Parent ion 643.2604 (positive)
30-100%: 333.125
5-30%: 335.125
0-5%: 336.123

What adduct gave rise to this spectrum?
[2M+Na]+
Molecular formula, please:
C15H22N2O3S
Which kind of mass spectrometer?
Bruker timsTOF Pro 2
Collision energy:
20 eV
Collision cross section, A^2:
244.5
